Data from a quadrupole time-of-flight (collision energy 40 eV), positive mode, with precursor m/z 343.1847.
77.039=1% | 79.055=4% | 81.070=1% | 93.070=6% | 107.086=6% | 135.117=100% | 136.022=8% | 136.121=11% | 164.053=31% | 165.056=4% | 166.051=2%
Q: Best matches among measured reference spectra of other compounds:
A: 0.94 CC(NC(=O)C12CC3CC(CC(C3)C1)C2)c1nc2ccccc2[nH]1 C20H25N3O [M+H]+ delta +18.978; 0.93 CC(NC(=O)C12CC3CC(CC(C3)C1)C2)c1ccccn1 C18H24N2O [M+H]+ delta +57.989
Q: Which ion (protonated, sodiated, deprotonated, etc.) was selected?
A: [M+H]+
Q: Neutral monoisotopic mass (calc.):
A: 342.1766
Q: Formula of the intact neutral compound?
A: C20H26N2OS
Q: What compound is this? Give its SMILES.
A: C1C2CC3CC(C2)CC1(NC(=O)CN1CCSc2ccccc21)C3
Q: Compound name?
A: N-(adamantan-1-yl)-2-(3,4-dihydro-2H-1,4-benzothiazin-4-yl)acetamide
